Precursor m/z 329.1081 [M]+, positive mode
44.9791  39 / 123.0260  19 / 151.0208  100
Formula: C18H19NO3S
Smiles: CCC1(C)Oc2ccc(NC(=O)c3ccccc3SC)cc2O1
Name: N-(2-ethyl-2-methyl-1,3-benzodioxol-5-yl)-2-(methylsulfanyl)benzamide
Instrument: Orbitrap ID-X
Collision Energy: NCE 60
